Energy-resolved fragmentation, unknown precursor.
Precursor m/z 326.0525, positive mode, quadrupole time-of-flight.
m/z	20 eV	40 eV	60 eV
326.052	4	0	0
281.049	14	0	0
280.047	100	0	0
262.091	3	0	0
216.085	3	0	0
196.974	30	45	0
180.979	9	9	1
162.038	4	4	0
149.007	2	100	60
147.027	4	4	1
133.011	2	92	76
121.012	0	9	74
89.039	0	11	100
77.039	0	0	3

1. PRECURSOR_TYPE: [M+H]+
2. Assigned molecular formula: C14H15NO4S2
3. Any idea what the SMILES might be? CC1(C)CN(S(=O)(=O)c2csc3ccccc23)C1C(=O)O
